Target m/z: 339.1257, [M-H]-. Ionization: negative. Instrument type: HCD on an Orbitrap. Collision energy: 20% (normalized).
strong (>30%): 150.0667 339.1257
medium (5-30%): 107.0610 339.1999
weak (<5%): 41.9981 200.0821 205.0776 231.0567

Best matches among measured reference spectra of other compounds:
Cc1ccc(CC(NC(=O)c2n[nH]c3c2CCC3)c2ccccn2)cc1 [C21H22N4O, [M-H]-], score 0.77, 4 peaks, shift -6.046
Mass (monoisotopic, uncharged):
340.1336
What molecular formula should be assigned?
C18H17FN4O2
What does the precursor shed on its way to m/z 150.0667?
C11H8FNO
Putative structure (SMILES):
O=C(NCCc1coc(-c2ccc(F)cc2)n1)c1n[nH]c2c1CCC2
